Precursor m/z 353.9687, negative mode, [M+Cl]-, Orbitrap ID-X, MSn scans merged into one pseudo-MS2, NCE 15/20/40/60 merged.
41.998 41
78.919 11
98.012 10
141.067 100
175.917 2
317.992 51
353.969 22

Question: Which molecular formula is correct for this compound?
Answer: C10H14BrN3O2S
Question: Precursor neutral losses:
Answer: ClH (hydrogen chloride) to 317.992
Question: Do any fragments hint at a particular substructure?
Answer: 78.919 = bromide, 41.998 = cyanate
Question: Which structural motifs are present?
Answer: amide; urea; thiophene; aryl bromide
Question: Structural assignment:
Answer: C(C)(C)C(NC(=O)Nc1cscc1Br)C(N)=O
